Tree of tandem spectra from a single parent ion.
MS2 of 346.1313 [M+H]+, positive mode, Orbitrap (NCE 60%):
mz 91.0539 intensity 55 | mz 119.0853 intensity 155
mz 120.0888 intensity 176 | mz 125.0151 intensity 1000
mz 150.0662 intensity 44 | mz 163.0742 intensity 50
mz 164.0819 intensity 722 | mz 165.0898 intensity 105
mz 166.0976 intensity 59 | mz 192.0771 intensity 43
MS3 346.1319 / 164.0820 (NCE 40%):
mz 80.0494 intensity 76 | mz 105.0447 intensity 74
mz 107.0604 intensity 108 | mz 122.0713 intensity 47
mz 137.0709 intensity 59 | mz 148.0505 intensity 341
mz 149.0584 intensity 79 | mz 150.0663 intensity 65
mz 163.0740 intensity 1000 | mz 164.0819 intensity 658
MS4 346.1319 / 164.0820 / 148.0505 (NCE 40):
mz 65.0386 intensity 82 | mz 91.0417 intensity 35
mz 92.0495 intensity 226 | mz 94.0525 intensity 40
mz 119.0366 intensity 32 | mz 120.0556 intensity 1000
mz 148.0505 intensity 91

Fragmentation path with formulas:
C18H21ClN3O2+, minus C10H11ClO gives C8H10N3O+, minus CH4 gives C7H6N3O+
Formula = C18H20ClN3O2
Smiles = CC(Cc1cccc(Cl)c1)C(=O)N1CCc2nn(C)c(=O)cc2C1
